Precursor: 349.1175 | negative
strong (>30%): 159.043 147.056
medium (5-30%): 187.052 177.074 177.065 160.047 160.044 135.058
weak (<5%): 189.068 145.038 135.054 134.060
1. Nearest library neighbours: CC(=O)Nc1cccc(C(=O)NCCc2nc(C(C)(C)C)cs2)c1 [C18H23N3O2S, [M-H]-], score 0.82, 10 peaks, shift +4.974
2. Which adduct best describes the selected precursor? [M-H]-
3. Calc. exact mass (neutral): 350.1242
4. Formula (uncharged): C18H17F3N2O2
5. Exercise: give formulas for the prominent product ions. 187.052 C10H7N2O2-, 159.043 C8H6F3-, 147.056 C8H7N2O-
6. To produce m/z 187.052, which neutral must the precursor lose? C8H9F3
7. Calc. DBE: 10
8. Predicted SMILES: CC(=O)Nc1cccc(C(=O)NCCc2ccc(C(F)(F)F)cc2)c1
9. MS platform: Bruker timsTOF Pro 2
10. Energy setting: 40 eV
11. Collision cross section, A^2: 179.7
